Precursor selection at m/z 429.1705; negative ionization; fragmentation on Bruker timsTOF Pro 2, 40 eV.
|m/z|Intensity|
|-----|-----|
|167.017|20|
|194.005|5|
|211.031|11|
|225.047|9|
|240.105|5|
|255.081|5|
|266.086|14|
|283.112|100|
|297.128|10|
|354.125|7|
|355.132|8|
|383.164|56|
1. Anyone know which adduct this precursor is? [M+HCOO]-
2. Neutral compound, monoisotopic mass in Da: 384.1719
3. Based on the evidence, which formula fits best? C18H28N2O5S
4. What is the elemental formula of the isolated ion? C19H29N2O7S-
5. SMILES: CCN(CC)S(=O)(=O)c1ccc(CCC(=O)NCC2(O)CCOC2)cc1
